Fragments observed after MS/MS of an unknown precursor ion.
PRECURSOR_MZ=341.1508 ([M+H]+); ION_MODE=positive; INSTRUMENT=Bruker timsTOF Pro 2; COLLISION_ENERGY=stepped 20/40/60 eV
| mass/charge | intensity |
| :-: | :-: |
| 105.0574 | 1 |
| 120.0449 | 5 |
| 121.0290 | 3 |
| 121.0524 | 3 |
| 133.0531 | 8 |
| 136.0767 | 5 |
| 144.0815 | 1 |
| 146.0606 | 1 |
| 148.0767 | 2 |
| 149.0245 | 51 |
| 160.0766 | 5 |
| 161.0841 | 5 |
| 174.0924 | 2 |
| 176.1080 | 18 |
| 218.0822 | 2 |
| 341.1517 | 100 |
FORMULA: C19H20N2O4
GROUPS: amide; methoxy; aniline nitrogen; benzene ring; pyrrolidine
NAME: N-[1-(2-methoxyphenyl)pyrrolidin-3-yl]-1,3-dioxaindane-4-carboxamide
SMILES: O1COc2cccc(C(=O)NC3CCN(c4ccccc4OC)C3)c21
